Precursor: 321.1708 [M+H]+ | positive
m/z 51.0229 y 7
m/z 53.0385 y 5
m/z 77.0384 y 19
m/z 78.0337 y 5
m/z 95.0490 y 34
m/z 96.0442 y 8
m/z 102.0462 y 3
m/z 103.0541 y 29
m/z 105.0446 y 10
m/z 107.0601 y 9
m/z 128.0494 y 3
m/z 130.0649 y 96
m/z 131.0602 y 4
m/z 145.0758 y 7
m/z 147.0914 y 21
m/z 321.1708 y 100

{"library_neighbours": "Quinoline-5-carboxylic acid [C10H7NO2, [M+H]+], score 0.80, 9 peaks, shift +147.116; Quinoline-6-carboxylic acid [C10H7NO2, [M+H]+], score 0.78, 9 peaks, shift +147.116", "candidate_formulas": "C11H21F5N4O (-0.1 ppm), C19H20N4O (-0.6 ppm), C16H29FOS2 (-2.7 ppm), C16H21FN4O2 (-4.2 ppm), C8H22F2N6O5 (+4.8 ppm); 15 CHNOPSFCl formulas within 5 ppm", "formula": "C19H20N4O", "precursor_ion": "C19H21N4O+", "fragments": "147.0914 C9H11N2+, 130.0649 C9H8N+, 95.0490 C6H7O+", "smiles": "N(C(=O)Cn1ccc2ccccc21)C1CCN(c2ccccn2)C1", "instrument": "Orbitrap ID-X, MSn scans merged into one pseudo-MS2", "collision_energy": "merged NCE 20/40/45/60"}
